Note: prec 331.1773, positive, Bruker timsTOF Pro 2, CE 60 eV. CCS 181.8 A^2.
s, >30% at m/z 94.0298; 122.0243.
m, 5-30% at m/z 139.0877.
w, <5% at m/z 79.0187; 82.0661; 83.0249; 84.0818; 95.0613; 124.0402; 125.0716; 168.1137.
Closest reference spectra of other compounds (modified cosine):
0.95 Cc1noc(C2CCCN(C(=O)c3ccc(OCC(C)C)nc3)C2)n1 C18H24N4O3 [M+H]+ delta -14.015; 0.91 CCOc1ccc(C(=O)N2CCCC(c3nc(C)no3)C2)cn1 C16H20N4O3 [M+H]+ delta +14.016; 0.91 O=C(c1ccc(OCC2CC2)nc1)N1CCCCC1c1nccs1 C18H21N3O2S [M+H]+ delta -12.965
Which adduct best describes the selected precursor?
[M+H]+
Chemical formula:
C17H22N4O3
Which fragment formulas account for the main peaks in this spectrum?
139.0877 C7H11N2O+; 122.0243 C6H4NO2+; 94.0298 C5H4NO+
Candidate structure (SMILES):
Cc1noc(C2CCCN(C(=O)c3ccc(OC(C)C)nc3)C2)n1
